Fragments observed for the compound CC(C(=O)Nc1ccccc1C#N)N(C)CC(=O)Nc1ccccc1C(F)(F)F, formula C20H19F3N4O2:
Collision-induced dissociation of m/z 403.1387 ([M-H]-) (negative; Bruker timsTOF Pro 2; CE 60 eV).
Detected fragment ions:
100.0195: 5 = C7H2N-; 117.0460: 100 = C7H5N2-; 120.0250: 7 = C7H3FN-; 140.0318: 5 = C7H4F2N-; 156.0326: 3 = C9H4N2O-;
160.0382: 18 = C7H5F3N-; 171.0562: 8 = C10H7N2O-; 200.0332: 8 = C9H5F3NO-
